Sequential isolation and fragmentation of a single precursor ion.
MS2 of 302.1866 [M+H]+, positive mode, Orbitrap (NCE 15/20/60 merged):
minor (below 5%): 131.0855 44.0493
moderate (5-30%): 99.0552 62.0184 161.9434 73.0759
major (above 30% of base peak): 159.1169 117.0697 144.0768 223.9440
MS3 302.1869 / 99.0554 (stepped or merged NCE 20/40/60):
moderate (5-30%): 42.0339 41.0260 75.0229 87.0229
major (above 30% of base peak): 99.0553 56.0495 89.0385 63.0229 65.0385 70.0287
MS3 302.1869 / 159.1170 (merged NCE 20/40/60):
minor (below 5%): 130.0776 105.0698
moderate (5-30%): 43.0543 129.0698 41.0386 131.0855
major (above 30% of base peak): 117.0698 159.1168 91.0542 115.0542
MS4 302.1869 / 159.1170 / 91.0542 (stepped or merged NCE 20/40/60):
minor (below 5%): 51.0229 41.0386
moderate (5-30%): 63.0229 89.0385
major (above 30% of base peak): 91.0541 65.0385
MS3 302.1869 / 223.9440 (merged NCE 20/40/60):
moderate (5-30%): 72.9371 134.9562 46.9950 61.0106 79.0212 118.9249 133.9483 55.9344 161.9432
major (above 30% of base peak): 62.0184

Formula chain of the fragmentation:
C17H24N3O2+, minus C13H17NO gives C4H7N2O+
C17H24N3O2+, minus C5H9N3O2 gives C12H15+, minus C5H8 gives C7H7+
Formula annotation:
C17H23N3O2
Structure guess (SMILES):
CC1(C)CCC(NC(=O)N2CCNC(=O)C2)c2ccccc21
